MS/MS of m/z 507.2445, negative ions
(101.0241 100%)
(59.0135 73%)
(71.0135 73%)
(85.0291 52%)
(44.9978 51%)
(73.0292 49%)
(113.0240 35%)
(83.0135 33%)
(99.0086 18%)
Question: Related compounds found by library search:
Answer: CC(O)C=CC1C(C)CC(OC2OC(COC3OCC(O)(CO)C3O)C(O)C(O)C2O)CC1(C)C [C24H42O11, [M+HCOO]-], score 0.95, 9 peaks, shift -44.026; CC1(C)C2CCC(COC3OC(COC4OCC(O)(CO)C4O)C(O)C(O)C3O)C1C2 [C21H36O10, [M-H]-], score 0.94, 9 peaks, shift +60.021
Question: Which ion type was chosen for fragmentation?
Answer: [M+HCOO]-
Question: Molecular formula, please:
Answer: C22H38O10
Question: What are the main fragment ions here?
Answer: 113.0240 C5H5O3-; 101.0241 C4H5O3-; 85.0291 C4H5O2-; 83.0135 C4H3O2-; 73.0292 C3H5O2-; 71.0135 C3H3O2-; 59.0135 C2H3O2-; 44.9978 CHO2-
Question: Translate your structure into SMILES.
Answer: CC1OC(OCC2OC(OCC3CCC4CC3C4(C)C)C(O)C(O)C2O)C(O)C(O)C1O
Question: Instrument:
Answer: Orbitrap ID-X
Question: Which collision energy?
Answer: NCE 60
